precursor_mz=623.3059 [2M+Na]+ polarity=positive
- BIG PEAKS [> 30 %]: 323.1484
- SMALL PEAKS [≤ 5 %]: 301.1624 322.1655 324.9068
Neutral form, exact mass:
300.1586
What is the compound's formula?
C16H20N4O2
Unsaturation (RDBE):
9
Which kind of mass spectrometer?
Bruker timsTOF Pro 2
CE:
20 eV
Collision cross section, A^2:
242.9
